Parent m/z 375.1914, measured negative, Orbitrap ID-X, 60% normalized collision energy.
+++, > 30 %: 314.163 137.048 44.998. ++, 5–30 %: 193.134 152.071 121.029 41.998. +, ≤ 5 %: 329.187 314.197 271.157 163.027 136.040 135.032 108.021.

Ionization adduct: [M+HCOO]-
Give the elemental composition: C19H26N2O3
Peak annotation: 329.187 C19H25N2O3-; 314.163 C18H22N2O3-; 193.134 C11H17N2O-; 152.071 C8H10NO2-; 137.048 C7H7NO2-; 121.029 C7H5O2-; 41.998 CNO-
Neutral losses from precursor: CH2O2 (formic acid from the adduct) to 329.187
Compute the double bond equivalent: 8
2D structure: COc1ccc(CNC(=O)NC23CC4CC(CC(C4)C2)C3)cc1O
